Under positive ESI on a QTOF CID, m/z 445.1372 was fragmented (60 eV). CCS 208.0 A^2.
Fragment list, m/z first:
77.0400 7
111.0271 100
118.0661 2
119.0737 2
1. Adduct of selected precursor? [M+H]+
2. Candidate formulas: C21H24N4O3S2 (+2.1 ppm), C17H20F3N6O3P (+2.8 ppm), C22H22F5O2P (+4.9 ppm); 288 CHNOPSFCl formulas within 10 ppm
3. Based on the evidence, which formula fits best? C21H24N4O3S2
4. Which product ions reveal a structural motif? 77.0400 = phenyl
5. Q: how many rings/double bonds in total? 12
6. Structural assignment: Cc1nn(CC(=O)NC(C)c2cccs2)c(C)c1S(=O)(=O)N1CCc2ccccc21
